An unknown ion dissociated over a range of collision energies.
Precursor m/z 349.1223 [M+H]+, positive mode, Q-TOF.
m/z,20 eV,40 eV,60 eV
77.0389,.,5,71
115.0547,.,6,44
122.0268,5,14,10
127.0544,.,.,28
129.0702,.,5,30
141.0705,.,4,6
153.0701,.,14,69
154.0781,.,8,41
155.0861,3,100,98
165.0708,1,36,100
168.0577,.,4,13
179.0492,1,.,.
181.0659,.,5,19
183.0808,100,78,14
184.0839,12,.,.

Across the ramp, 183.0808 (C13H11O+) is the base peak at the low end and 165.0708 (C13H9+) at the high end.
What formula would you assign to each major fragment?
183.0808 C13H11O+; 181.0659 C13H9O+; 168.0577 C12H8O+; 165.0708 C13H9+; 155.0861 C12H11+; 154.0781 C12H10+; 153.0701 C12H9+; 122.0268 C3H8NO2S+
Elemental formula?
C17H20N2O4S
Translate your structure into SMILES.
CN(CC(=O)NCc1ccccc1Oc1ccccc1)S(C)(=O)=O
